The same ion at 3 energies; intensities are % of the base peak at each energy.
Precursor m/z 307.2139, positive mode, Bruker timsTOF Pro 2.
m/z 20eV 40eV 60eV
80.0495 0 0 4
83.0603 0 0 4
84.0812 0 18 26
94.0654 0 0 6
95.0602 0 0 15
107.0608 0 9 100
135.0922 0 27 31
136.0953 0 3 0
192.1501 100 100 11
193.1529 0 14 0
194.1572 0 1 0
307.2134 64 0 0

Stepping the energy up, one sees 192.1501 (C11H18N3+) lose its lead to 107.0608 (C6H7N2+).
PRECURSOR_TYPE: [M+H]+. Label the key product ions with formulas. 192.1501 C11H18N3+; 135.0922 C8H11N2+; 107.0608 C6H7N2+; 95.0602 C5H7N2+; 84.0812 C5H10N+. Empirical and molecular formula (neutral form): C16H26N4O2. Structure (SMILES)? CC(C(=O)N1CCOCC1)N1CCC(c2cnn(C)c2)CC1.
